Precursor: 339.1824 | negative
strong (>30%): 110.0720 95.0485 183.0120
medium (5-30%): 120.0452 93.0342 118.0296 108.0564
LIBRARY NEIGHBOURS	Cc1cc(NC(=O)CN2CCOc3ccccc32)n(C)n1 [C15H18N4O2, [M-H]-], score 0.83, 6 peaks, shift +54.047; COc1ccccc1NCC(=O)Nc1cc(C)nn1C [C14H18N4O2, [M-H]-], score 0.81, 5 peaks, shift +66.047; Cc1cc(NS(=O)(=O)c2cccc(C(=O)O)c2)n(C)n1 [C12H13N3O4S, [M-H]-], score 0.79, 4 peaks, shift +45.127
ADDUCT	[M-H]-
CANDIDATE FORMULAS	C19H32OS2 (+0.6 ppm), C19H24N4O2 (-0.7 ppm), C16H28ClF3N2 (+1.1 ppm), C11H26ClFN8O (-1.6 ppm); 18 CHNOPSFCl formulas within 5 ppm
FORMULA	C19H24N4O2
PRECURSOR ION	C19H23N4O2-
RDBE	10
SMILES	Cc1cc(NC(=O)NC2CC3(CCCC3)Oc3ccccc32)n(C)n1
INSTRUMENT	Orbitrap ID-X
COLLISION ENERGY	60% (normalized)
